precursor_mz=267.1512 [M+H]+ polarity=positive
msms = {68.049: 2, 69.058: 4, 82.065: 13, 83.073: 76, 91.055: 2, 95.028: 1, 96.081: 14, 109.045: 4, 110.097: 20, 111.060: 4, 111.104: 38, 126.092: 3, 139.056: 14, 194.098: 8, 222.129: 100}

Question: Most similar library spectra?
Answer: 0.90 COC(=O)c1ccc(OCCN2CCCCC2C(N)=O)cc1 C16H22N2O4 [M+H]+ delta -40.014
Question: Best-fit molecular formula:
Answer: C14H19FN2O2
Question: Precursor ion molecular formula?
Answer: C14H20FN2O2+
Question: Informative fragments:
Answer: 109.045 = fluorobenzyl
Question: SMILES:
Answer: C1CCCC(C(N)=O)N1CCOc1cccc(F)c1
Question: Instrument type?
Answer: Bruker timsTOF Pro 2
Question: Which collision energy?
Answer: 40 eV
Question: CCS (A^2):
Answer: 162.4
